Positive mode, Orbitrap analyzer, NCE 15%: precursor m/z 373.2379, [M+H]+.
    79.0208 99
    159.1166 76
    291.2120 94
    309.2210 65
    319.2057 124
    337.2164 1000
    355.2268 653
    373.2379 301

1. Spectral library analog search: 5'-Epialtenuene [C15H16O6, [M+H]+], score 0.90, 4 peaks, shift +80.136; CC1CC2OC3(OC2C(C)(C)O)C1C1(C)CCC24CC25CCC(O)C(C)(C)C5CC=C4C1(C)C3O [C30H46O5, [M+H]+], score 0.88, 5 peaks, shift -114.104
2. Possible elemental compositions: C23H32O4 (+1.5 ppm), C11H33ClN10S (+2.0 ppm), C13H30F2N6O4 (+2.6 ppm), C17H33N4O3P (+4.3 ppm); 18 CHNOPSFCl formulas within 5 ppm
3. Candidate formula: C23H32O4
4. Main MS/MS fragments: 355.2268 C23H31O3+; 337.2164 C23H29O2+; 319.2057 C23H27O+; 291.2120 C22H27+; 159.1166 C12H15+
5. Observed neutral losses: H2O (water) to 355.2268; H4O2 (two waters) to 337.2164
6. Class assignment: Steroids and steroid derivatives / Steroid lactones
7. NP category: Terpenoids; Steroids; Cardenolides
8. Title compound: Xysmalogenin
9. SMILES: CC12CCC(O)CC1=CCC1C2CCC2(C)C(C3=CC(=O)OC3)CCC12O
